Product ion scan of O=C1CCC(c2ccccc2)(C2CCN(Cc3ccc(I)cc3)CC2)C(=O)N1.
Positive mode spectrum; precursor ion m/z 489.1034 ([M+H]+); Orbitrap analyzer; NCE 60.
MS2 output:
mz,intensity,formula
82.0648,8,C5H8N+
90.0461,12,C7H6+
216.9512,100,C7H6I+
